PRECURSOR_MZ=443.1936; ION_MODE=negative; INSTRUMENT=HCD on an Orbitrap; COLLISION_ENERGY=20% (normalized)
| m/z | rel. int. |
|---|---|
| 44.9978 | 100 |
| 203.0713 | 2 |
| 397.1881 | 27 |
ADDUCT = [M+HCOO]-
NEUTRAL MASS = 398.1954
FORMULA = C21H26N4O4
PRECURSOR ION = C22H27N4O6-
GROUPS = amide, benzene ring, pyrrolidine, pyrazole
SMILES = CC(=O)Nc1cnn(C2CCN(C(=O)COc3cccc4c3OC(C)(C)C4)C2)c1
